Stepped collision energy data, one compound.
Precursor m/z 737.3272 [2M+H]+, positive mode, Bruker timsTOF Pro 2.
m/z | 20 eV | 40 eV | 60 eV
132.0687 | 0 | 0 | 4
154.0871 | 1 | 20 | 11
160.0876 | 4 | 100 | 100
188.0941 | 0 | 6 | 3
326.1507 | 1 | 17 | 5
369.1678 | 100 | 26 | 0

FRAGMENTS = 369.1678 C18H21N6O3+; 154.0871 C8H12NO2+
FORMULA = C18H20N6O3
SMILES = COc1ccc(OC)c(NC(=O)CNc2cccc(-n3nnnc3C)c2)c1
